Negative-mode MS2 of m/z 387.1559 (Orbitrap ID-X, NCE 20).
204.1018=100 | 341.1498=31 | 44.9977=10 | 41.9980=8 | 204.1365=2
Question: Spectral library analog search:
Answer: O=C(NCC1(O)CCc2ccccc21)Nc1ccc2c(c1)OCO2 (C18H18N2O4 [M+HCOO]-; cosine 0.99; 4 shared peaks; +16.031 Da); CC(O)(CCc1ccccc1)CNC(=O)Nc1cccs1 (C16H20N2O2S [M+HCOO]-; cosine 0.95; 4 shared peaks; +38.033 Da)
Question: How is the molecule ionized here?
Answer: [M+HCOO]-
Question: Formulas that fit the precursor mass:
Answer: C19H22N2O4 (-0.8 ppm), C12H28ClN4O3P (-3.1 ppm), C20H23FN2S (+3.2 ppm), C12H19FN8O3 (+3.7 ppm), C15H29F2O2PS (-5.0 ppm); 28 CHNOPSFCl formulas within 5 ppm
Question: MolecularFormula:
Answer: C19H22N2O4
Question: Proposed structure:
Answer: CC(O)(CCc1ccccc1)CNC(=O)Nc1ccc2c(c1)OCO2
